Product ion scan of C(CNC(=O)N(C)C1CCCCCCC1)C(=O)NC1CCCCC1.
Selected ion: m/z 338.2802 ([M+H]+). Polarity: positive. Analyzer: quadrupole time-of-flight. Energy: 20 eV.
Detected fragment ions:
mz,intensity
111.1177,121
115.0513,34
129.0666,26
142.1595,675
153.1392,57
171.1499,233
197.1291,878
228.1713,133
239.1760,689
338.2814,999
Ion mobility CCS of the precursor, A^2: 195.3
